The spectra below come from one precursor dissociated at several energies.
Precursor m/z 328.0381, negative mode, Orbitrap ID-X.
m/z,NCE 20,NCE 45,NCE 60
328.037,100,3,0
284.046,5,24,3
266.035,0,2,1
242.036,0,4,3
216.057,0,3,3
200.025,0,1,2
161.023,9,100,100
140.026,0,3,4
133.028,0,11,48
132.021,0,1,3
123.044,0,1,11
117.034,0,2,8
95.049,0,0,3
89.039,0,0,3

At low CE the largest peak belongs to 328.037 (C17H11ClNO4-); by high CE, 161.023 (C9H5O3-) is largest.
Note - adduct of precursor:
[M-H]-
For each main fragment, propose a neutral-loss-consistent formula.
284.046 C16H11ClNO2-; 161.023 C9H5O3-; 133.028 C8H5O2-
Determine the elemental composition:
C17H12ClNO4
Write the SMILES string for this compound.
Cc1ccc(Cl)cc1NC(=O)c1cc2ccc(O)cc2oc1=O
